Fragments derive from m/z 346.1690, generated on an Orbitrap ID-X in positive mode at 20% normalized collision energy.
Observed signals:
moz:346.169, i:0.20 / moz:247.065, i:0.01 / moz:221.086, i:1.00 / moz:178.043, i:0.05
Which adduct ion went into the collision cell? [M+H]+. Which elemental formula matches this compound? C17H23N5OS. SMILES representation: C1CCC(NC(=O)N2CCN(c3ncnc4sccc34)CC2)CC1.
